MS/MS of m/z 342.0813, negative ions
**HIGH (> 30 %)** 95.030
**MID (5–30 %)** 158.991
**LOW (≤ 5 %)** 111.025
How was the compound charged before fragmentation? [M-H]-. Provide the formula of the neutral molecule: C15H18FNO5S. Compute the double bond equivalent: 7. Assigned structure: C1(C(=O)O)CCN(C(=O)CC(C)S(=O)(=O)c2ccc(F)cc2)C1. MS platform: Bruker timsTOF Pro 2. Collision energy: 60 eV. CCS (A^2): 180.8.
